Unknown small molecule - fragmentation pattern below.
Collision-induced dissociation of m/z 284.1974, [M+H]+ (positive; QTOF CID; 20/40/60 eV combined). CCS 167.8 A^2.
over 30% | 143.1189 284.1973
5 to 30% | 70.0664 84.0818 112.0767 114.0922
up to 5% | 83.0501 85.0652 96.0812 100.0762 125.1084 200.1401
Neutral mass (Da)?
283.1896
Give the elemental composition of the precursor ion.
C14H26N3O3+
Q: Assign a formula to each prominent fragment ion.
143.1189 C7H15N2O+; 114.0922 C6H12NO+; 84.0818 C5H10N+
How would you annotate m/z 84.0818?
C5H10N+
Which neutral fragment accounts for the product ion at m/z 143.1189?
C7H11NO2
Key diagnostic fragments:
84.0818 = tetrahydropyridinium (piperidine type)
Composition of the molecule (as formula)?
C14H25N3O3
Compute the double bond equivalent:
4
What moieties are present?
amide, secondary amine, piperidine
Write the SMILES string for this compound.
CNC(=O)C1CCCN(C(=O)CNCC2CCCO2)C1
Known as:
N-methyl-1-(2-{[(oxolan-2-yl)methyl]amino}acetyl)piperidine-3-carboxamide
